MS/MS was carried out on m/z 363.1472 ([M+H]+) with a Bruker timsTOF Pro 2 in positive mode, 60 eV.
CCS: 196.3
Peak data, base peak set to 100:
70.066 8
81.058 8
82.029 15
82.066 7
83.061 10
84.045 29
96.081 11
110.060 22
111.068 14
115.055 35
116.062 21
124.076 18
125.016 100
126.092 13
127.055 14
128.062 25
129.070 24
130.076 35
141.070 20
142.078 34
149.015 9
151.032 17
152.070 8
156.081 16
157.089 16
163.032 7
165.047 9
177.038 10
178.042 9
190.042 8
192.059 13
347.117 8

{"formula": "C19H23ClN2O3", "smiles": "Cc1nc(C(C)C)oc1C(=O)N1CC(CO)C(c2ccc(Cl)cc2)C1"}
